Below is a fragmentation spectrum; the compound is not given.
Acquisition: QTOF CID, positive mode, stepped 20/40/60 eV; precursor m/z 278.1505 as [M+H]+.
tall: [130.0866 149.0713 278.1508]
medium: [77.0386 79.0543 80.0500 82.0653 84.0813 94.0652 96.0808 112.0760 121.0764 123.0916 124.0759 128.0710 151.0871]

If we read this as [M+H]+, the neutral should be 278.1505 - 1.0073 = 277.1432 Da.
11 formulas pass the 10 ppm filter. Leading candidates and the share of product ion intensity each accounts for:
C11H20FN3O4 -2.0 ppm, 58%
C14H19N3O3 +2.1 ppm, 97%
C12H24NO4P -3.9 ppm, 58%
C8H20N7O2P +5.8 ppm, 76%
Of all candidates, C14H19N3O3 explains the product ions best (+2.1 ppm, RDBE 7).
Observed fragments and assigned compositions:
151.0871 C8H11N2O+, loss of C6H9NO2
149.0713 C8H9N2O+, loss of C6H11NO2
130.0866 C6H12NO2+, loss of C8H8N2O
128.0710 C6H10NO2+, loss of C8H10N2O
124.0759 C7H10NO+, loss of C7H10N2O2
121.0764 C7H9N2+, loss of C7H11NO3
112.0760 C6H10NO+, loss of C8H10N2O2
94.0652 C6H8N+, loss of C8H12N2O3
82.0653 C5H8N+, loss of C9H12N2O3
Pieces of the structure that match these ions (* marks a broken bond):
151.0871 *C(=O)c1cncnc1C(C)C
149.0713 *C(=O)c1cncnc1C(C)C
130.0866 *N1CCC(C(=O)O)CC1
128.0710 *N1CCC(C(=O)O)CC1
What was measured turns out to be CC(C)c1ncncc1C(=O)N1CCC(C(=O)O)CC1, i.e. C14H19N3O3.
